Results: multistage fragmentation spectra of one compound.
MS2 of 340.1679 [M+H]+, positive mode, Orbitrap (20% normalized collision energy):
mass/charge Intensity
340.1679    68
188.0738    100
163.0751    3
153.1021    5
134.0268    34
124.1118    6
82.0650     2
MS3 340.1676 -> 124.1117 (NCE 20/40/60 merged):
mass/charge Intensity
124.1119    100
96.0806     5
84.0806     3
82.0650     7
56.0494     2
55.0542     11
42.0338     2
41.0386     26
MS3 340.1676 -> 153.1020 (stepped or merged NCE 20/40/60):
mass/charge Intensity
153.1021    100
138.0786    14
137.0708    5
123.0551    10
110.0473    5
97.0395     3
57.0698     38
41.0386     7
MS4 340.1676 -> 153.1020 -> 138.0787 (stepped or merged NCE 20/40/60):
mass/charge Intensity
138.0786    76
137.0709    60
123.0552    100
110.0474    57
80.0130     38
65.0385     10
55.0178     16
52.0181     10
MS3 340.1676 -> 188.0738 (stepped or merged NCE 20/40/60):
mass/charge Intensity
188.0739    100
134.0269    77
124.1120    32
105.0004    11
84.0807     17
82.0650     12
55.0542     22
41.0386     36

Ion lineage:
C16H26N3O3S+ -(C8H13NO2S)-> C8H13N2O+ -(CH3)-> C7H10N2O+
C16H26N3O3S+ -(C8H12N2O)-> C8H14NO2S+
{"formula": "C16H25N3O3S", "smiles": "CC(C)(C)c1ccc(OCC2CCN(S(=O)(=O)C3CC3)C2)nn1"}
